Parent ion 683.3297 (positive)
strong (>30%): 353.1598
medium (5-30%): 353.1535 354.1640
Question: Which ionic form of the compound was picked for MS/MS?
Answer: [2M+Na]+
Question: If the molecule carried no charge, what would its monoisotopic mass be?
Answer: 330.1692
Question: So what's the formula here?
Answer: C17H22N4O3
Question: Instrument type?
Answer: Bruker timsTOF Pro 2
Question: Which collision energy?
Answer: 20 eV
Question: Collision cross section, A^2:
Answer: 257.6
